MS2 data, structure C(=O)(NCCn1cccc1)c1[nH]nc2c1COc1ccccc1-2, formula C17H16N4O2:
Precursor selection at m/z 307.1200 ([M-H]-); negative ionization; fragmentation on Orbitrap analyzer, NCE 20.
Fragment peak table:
118.0292;9
171.0555;12
240.0769;7
307.1191;100
